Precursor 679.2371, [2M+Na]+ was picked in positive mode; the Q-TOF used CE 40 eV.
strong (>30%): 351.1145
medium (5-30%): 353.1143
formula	C18H20N2O2S
smiles	O=C1CCC(C(=O)N(CCc2ccccc2)Cc2cccs2)N1
